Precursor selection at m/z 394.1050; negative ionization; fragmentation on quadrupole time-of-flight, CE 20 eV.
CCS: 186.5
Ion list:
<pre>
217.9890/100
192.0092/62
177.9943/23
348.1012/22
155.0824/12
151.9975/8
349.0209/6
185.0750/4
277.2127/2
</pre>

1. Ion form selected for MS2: [M+HCOO]-
2. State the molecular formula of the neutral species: C14H18F3N3O2S
3. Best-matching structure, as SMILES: c1nc(SCC(=O)N(CC)CC(=O)NCC)ccc1C(F)(F)F
